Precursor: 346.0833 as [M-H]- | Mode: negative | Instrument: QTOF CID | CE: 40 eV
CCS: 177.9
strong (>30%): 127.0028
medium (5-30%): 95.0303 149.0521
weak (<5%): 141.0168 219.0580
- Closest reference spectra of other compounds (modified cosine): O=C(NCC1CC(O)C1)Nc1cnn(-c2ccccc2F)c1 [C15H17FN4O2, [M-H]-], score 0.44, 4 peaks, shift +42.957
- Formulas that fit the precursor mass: C19H13N3O4 (-0.1 ppm), C17H15F2N3OS (+0.5 ppm), C10H22ClN3O6S (-3.5 ppm), C22H12F3N (-4.6 ppm), C13H24Cl2FNO2S (+4.9 ppm); 90 CHNOPSFCl formulas within 10 ppm
- From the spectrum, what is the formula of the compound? C17H15F2N3OS
- Write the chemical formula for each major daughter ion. 149.0521 C8H6FN2-; 127.0028 C6H4FS-; 95.0303 C6H4F-
- Structure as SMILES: Cn1c(CNC(=O)CSc2ccc(F)cc2)nc2cc(F)ccc21
